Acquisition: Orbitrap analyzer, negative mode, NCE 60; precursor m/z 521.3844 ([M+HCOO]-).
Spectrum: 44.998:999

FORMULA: C30H52O4
GROUPS: alcohol, steroid-type tetracycle, prenyl
SMILES: CC(C)=CCCC(C)(O)C1CCC2(C)C1C(O)CC1C3(C)CCC(O)C(C)(C)C3C(O)CC12C
NAME: Protopanaxatriol
